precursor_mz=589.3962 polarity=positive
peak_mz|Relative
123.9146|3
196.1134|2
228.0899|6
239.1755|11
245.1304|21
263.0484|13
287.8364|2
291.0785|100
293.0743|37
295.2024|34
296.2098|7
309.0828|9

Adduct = [2M+H]+
Formula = C16H26N2O3
Groups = amide; piperidine; morpholine
Smiles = CCC(=O)N1CCOC2(CCN(C(=O)C3CC3C)CC2)C1
Instrument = Bruker timsTOF Pro 2
Collision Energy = 40 eV
Ccs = 227.4
